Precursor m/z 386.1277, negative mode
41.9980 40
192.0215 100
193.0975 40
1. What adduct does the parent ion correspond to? [M-H]-
2. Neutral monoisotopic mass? 387.1350
3. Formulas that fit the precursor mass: C20H22ClN3O3 (0.0 ppm), C12H26ClN5O5S (+1.7 ppm), C14H25F3N3O2PS (-1.9 ppm), C15H22ClF4N3O2 (+3.4 ppm), C16H23F2N5S2 (-3.4 ppm); 53 CHNOPSFCl formulas within 5 ppm
4. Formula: C20H22ClN3O3
5. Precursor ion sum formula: C20H21ClN3O3-
6. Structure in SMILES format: O=C(NC1CC(=O)N(c2ccc(Cl)cc2)C1)N(CCO)Cc1ccccc1
7. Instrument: Orbitrap ID-X
8. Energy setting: merged NCE 15/20/60
